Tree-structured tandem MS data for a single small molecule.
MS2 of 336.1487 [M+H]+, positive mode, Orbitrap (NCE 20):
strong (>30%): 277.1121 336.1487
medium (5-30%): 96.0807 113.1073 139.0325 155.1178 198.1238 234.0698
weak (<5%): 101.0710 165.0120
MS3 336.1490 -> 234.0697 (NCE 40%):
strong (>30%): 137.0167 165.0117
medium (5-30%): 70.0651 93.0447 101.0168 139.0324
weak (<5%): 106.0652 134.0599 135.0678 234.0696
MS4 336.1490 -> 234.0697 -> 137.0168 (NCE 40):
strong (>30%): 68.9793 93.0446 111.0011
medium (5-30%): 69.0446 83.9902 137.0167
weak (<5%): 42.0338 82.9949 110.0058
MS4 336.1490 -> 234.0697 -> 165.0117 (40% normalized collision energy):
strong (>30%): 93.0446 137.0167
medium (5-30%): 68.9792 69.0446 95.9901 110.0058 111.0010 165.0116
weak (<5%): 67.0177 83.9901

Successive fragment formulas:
C15H22N5O2S+ -(C4H10N2O)-> C11H12N3OS+ -(C5H7NO)-> C6H5N2S+
C15H22N5O2S+ -(C4H10N2O)-> C11H12N3OS+ -(C4H7N)-> C7H5N2OS+
{"formula": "C15H21N5O2S", "smiles": "CNC(=O)CN1CCC(NC(=O)c2sc3nccn3c2C)CC1"}
